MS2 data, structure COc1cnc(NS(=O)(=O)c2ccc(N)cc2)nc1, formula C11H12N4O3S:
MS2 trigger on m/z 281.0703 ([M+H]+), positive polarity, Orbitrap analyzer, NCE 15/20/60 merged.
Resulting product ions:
65.0385:265 80.0493:58 92.0494:699 93.0572:99 94.0652:77 108.0444:595 110.0349:33 110.0600:145 111.0427:56 126.0663:291 156.0116:717 172.0748:104 188.0129:66 206.0235:126 215.0933:212 281.0709:999
